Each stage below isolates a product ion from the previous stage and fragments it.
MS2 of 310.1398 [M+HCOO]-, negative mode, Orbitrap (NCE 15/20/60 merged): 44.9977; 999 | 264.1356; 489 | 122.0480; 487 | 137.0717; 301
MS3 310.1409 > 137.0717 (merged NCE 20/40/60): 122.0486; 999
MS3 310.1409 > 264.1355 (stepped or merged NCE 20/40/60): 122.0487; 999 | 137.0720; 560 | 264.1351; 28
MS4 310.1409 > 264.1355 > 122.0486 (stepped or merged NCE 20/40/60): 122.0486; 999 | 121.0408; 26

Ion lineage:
C14H20N3O5- -(C7H11NO4)-> C7H9N2O-
C14H20N3O5- -(CH2O2)-> C13H18N3O3- -(C7H12NO2)-> C6H6N2O-
Formula: C13H19N3O3
Smiles: COc1ccc(NC(=O)NCC2CCCO2)c(C)n1
